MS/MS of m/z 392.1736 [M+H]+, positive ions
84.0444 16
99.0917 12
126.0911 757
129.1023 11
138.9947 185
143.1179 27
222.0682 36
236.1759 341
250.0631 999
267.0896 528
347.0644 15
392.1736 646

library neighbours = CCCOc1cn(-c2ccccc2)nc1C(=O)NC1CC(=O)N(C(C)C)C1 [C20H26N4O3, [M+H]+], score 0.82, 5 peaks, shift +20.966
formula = C20H26ClN3O3
fragments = 267.0896 C13H16ClN2O2+; 250.0631 C13H13ClNO2+; 236.1759 C13H22N3O+; 222.0682 C12H13ClNO+; 138.9947 C7H4ClO+; 126.0911 C7H12NO+
smiles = CC(C)N1CC(NC(=O)C2CCCN(C(=O)c3ccc(Cl)cc3)C2)CC1=O
instrument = Orbitrap ID-X
collision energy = NCE 20%
